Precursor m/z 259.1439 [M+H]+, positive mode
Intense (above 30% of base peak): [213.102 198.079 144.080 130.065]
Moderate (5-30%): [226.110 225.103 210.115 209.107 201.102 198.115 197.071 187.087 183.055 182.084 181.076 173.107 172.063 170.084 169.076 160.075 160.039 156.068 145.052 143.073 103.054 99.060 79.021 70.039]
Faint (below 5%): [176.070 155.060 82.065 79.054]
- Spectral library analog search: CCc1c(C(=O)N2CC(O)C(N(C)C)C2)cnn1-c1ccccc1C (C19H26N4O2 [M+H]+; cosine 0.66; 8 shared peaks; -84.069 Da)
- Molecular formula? C15H18N2O2
- formula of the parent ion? C15H19N2O2+
- For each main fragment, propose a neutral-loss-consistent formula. 213.102 C13H13N2O+; 198.079 C12H10N2O+; 197.071 C12H9N2O+; 170.084 C11H10N2+; 169.076 C11H9N2+; 160.075 C10H10NO+; 145.052 C9H7NO+; 130.065 C9H8N+
- In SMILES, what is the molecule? N1(c2nccc3c(OC)cccc23)CCCC(O)C1
- Instrument: Orbitrap ID-X
- Energy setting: NCE 60%
